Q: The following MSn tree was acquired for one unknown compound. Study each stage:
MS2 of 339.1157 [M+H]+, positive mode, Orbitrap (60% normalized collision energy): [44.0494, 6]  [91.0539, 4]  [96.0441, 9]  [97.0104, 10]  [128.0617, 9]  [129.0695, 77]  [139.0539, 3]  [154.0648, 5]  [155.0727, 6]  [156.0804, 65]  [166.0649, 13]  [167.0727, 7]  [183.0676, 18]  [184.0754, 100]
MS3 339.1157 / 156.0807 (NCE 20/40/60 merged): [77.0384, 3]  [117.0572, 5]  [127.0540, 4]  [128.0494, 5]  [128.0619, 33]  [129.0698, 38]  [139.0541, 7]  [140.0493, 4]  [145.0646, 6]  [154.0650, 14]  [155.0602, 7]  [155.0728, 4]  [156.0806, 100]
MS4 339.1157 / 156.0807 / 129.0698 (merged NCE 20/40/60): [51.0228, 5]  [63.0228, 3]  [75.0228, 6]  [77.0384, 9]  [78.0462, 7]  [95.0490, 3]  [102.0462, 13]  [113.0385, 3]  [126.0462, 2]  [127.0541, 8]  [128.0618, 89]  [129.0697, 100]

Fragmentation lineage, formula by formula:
C19H19N2O2S+, minus C8H9NO2S gives C11H10N+, minus CHN gives C10H9+
Q: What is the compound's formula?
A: C19H18N2O2S
Q: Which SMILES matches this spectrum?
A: CN(Cc1cccnc1Oc1ccccc1)C(=O)Cc1cccs1
Q: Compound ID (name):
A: N-METHYL-N-[(2-PHENOXYPYRIDIN-3-YL)METHYL]-2-(THIOPHEN-2-YL)ACETAMIDE
